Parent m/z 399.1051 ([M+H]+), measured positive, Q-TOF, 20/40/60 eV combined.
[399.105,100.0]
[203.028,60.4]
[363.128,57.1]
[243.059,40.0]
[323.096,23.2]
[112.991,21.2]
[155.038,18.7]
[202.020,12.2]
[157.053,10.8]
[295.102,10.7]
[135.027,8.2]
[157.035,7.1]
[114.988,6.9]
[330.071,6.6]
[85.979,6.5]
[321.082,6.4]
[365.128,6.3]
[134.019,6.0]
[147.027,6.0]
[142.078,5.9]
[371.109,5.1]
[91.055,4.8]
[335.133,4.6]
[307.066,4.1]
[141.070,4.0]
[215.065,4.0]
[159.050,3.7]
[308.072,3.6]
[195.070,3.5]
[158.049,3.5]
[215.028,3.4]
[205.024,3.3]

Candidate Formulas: C14H20F6O4S (-2.1 ppm), C20H19ClN4OS (+2.5 ppm), C11H20F5N4O2PS (+3.4 ppm), C12H22F4N2O4S2 (+5.3 ppm); 209 CHNOPSFCl formulas within 10 ppm
Formula: C20H19ClN4OS
Precursor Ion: C20H20ClN4OS+
Fragments: 363.128 C20H19N4OS+, 323.096 C17H15N4OS+, 243.059 C13H11N2OS+, 203.028 C10H7N2OS+, 112.991 C4H2ClN2+
Neutral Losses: ClH (hydrogen chloride) to 363.128
Groups: amide; benzene ring; thiazole; pyrimidine; aryl chloride
Smiles: CC(C)c1ncc(Cl)c(C(=O)N(CC=C)c2nc(-c3ccccc3)cs2)n1
